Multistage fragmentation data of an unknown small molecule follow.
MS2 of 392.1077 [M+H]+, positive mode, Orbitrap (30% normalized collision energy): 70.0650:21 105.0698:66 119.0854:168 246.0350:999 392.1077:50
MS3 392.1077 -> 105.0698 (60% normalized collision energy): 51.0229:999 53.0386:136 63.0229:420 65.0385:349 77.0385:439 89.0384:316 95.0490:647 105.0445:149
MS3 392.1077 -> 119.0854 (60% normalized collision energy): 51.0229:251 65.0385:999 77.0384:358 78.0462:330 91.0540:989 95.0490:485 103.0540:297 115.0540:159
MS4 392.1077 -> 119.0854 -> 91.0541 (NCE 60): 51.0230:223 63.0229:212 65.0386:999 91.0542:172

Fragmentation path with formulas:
C20H23ClNO3S+ -(C12H14ClNO3S)-> C8H9+
C20H23ClNO3S+ -(C11H12ClNO3S)-> C9H11+ -(C2H4)-> C7H7+
Which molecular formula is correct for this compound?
C20H22ClNO3S
What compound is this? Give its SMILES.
Cc1ccccc1CCC(=O)N1CCC(S(=O)(=O)c2ccc(Cl)cc2)C1
